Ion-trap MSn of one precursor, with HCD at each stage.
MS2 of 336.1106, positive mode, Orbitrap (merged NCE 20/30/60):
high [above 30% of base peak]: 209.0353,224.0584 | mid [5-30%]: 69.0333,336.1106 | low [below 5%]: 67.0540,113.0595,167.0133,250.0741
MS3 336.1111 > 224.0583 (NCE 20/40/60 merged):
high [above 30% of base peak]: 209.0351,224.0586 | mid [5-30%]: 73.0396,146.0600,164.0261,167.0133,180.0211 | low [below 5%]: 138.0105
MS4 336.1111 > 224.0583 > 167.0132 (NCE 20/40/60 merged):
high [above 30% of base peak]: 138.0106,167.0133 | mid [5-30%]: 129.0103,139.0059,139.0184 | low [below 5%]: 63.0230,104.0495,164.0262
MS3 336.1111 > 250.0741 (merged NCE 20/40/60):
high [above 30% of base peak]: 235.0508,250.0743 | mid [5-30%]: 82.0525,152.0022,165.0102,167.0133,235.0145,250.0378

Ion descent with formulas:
C16H19ClN3O3+ -(C6H8O2)-> C10H11ClN3O+
C16H19ClN3O3+ -(C4H6O2)-> C12H13ClN3O+
{"adduct": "[M+H]+", "formula": "C16H18ClN3O3", "smiles": "COc1ccc(Cl)cc1-c1cc(NC(=O)CC2CCOC2)n[nH]1"}
